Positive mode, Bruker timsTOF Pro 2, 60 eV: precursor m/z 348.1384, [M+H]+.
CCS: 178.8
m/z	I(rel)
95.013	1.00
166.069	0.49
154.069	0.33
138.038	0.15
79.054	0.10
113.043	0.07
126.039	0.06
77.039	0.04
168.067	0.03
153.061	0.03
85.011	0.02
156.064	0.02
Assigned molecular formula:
C17H21N3O3S
Please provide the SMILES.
CC(NC(=O)c1ccoc1)C(=O)NCCc1nc2c(s1)CCCC2
Identify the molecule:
2-[(furan-3-yl)formamido]-N-[2-(4,5,6,7-tetrahydro-1,3-benzothiazol-2-yl)ethyl]propanamide
